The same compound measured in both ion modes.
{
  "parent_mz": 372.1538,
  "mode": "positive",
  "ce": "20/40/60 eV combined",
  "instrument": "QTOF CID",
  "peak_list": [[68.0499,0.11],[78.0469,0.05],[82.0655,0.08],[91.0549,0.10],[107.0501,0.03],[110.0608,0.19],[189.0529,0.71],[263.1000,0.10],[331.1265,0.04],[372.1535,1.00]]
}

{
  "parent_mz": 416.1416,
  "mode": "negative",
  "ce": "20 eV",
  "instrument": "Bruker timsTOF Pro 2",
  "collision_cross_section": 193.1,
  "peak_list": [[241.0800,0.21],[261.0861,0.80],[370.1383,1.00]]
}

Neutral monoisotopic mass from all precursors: 371.1465 from 372.1538 as [M+H]+, 371.1434 from 416.1416 as [M+HCOO]-.
formula: C17H20F3N3O3
fragments: from the [M+HCOO]- precursor, 370.1383 C17H19F3N3O3-, 261.0861 C11H12F3N2O2-
smiles: c1c(CNC(=O)N(C)Cc2c(C)noc2C)cccc1OCC(F)(F)F
